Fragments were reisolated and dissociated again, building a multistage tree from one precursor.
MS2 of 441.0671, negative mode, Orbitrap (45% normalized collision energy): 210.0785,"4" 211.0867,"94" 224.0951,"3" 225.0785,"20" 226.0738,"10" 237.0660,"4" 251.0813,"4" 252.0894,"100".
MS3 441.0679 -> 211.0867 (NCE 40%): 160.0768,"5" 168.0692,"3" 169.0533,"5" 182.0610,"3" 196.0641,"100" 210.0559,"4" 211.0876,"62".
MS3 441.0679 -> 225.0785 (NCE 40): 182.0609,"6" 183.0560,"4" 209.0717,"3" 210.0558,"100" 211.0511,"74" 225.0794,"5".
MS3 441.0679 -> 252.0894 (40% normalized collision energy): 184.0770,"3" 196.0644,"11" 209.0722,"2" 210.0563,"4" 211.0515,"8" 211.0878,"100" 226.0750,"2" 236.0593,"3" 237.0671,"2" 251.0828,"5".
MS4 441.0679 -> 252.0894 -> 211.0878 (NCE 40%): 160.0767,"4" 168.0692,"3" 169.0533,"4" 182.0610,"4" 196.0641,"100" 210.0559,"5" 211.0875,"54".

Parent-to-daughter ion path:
C22H18ClN2O4S- -(C9H7ClO3S)-> C13H11N2O-
C22H18ClN2O4S- -(C7H6ClO2S)-> C15H12N2O2- -(C2HO)-> C13H11N2O-
- Which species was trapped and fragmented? [M-H]-
- Chemical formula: C22H19ClN2O4S
- Structure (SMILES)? Cc1ccc2c(c1)N(C)C(=O)c1cc(NS(=O)(=O)Cc3ccccc3Cl)ccc1O2
